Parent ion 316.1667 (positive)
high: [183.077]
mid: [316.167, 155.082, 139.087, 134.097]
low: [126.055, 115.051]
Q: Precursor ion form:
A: [M+H]+
Q: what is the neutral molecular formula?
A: C17H21N3O3
Q: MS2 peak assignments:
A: 183.077 C8H11N2O3+; 155.082 C7H11N2O2+; 139.087 C7H11N2O+; 134.097 C9H12N+
Q: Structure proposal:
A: CC1Cc2ccccc2N1C(=O)CCCN1C(=O)CN(C)C1=O
Q: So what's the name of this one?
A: 1-methyl-3-[4-(2-methyl-2,3-dihydro-1H-indol-1-yl)-4-oxobutyl]imidazolidine-2,4-dione
Q: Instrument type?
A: Bruker timsTOF Pro 2
Q: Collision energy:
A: 20 eV
Q: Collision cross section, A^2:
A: 175.7
